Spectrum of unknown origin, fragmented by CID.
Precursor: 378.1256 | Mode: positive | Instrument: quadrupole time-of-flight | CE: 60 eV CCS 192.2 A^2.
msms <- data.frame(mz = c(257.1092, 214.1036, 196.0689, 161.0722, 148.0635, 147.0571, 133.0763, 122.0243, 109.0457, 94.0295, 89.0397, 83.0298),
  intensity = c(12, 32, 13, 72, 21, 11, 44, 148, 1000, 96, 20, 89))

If [M+H]+ is correct, the neutral compound is 378.1256 - 1.0073 = 377.1183 Da.
Taking C21H16FN3O3 from the 121 candidates at 10 ppm (+2.0 ppm error, RDBE 15).
Working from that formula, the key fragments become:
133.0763 C8H9N2+, loss of C13H8FNO3
109.0457 C7H6F+, loss of C14H11N3O3; fluorobenzyl
Substructure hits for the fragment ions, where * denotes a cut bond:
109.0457 *Cc1ccccc1F
Annotation: c1cccc(COc2ncccc2C(=O)Nc2ccc3c(c2)C(=O)NC3)c1F, C21H16FN3O3
